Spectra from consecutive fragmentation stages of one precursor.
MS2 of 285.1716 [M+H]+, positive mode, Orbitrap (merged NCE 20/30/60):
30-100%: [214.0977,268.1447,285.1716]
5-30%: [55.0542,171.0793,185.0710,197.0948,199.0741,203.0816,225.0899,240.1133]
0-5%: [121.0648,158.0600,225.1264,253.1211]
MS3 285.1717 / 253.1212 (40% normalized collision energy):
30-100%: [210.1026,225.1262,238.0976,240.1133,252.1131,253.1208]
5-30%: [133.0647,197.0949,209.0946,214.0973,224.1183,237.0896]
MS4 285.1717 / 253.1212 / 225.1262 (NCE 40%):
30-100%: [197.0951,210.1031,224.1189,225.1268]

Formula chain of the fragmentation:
C16H21N4O+, minus CH6N gives C15H15N3O+, minus CO gives C14H15N3+
1. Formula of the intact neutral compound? C16H20N4O
2. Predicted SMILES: COc1ccc(-c2ccnc(N3CCC(N)CC3)n2)cc1
